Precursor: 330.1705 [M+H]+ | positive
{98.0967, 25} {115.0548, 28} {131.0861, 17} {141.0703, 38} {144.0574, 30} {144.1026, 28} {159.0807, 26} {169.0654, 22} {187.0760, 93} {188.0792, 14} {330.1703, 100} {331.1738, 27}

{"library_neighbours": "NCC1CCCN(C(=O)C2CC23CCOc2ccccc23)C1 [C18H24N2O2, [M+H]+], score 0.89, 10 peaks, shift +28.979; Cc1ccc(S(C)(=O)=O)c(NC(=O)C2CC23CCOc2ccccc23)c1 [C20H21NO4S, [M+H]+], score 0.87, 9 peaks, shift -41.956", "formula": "C19H23NO4", "fragments": "187.0760 C12H11O2+, 169.0654 C12H9O+, 159.0807 C11H11O+, 144.1026 C7H14NO2+, 144.0574 C10H8O+, 141.0703 C11H9+, 115.0548 C9H7+, 98.0967 C6H12N+", "smiles": "CC1CN(C(=O)C2CC23CCOc2ccccc23)CC1(C)C(=O)O", "instrument": "Bruker timsTOF Pro 2", "collision_energy": "20/40/60 eV combined", "ccs": "176.6"}
